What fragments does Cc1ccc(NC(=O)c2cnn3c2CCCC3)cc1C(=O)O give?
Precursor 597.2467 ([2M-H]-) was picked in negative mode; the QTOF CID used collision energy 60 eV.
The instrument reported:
298.1195  20%, 254.1295  54%, 252.1136  4%, 121.0774  100%, 120.0460  3%, 119.0622  8%
CCS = 240.9
